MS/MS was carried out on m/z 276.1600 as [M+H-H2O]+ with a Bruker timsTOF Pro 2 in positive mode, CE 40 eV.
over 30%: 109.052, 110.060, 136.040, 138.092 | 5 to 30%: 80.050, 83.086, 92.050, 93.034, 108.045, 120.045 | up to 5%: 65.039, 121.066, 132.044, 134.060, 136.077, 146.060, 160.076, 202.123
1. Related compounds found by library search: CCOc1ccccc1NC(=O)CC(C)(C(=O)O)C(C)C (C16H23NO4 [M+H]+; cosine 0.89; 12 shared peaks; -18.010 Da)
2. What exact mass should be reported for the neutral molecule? 293.1627
3. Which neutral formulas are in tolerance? C16H23NO4 (+2.0 ppm), C9H20F5N5 (-2.0 ppm), C14H28FNS2 (-4.9 ppm), C11H24ClN5O2 (+4.9 ppm), C13H27NO4S (-9.5 ppm); 14 CHNOPSFCl formulas within 10 ppm
4. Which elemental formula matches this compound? C16H23NO4
5. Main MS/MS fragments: 138.092 C8H12NO+, 136.040 C7H6NO2+, 110.060 C6H8NO+, 109.052 C6H7NO+, 108.045 C6H6NO+, 92.050 C6H6N+, 83.086 C6H11+, 80.050 C5H6N+
6. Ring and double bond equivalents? 6
7. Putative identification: 3-[(2-ethoxyphenyl)carbamoyl]-2,2-diethylpropanoic acid
8. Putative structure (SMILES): CCOc1ccccc1NC(=O)CC(CC)(CC)C(=O)O
